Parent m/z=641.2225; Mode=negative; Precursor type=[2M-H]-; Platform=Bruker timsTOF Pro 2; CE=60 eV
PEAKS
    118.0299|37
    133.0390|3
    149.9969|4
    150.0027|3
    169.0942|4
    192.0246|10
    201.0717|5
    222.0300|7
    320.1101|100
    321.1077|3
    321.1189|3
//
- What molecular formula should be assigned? C15H19N3O3S
- Fragment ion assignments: 192.0246 C8H6N3OS-
- Notes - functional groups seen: phenol; alcohol; benzene ring
- Structure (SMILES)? Oc1ccc(-c2nnc(NCCC3(O)CCOCC3)s2)cc1
- So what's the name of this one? 4-(2-{[5-(4-hydroxyphenyl)-1,3,4-thiadiazol-2-yl]amino}ethyl)oxan-4-ol
